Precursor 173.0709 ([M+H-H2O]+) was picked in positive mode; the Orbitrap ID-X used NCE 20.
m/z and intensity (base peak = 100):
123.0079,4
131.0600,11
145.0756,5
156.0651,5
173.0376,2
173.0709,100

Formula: C10H10N2O2
Smiles: O=C(O)CCc1nc2ccccc2[nH]1
Name: Procodazole
